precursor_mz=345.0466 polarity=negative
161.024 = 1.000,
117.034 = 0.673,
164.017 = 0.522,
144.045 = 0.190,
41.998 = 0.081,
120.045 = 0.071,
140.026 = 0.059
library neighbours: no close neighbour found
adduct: [M-H]-
neutral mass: 346.0543
candidate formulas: C17H15ClN2O2S (-1.2 ppm), C8H17ClFN6O2PS (-1.5 ppm), C12H18ClF3N2S2 (-3.8 ppm), C14H16ClFN2O3S (-4.5 ppm), C8H15ClF4N2O6 (-4.6 ppm); 61 CHNOPSFCl formulas within 5 ppm
formula: C17H15ClN2O2S
smiles: Cc1cc2c(=O)n(CC(=O)Nc3cc(Cl)ccc3C)ccc2s1
instrument: Orbitrap ID-X
collision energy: NCE 60
